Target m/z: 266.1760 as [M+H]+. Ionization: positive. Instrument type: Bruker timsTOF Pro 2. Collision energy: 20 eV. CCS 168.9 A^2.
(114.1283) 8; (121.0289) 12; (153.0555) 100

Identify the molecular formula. C15H23NO3. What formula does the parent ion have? C15H24NO3+. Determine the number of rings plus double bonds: 5. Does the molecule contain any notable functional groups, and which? ester; methoxy; tertiary amine; furan. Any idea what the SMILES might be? C1CCCCC1N(C)Cc1cc(C(=O)OC)c(C)o1.
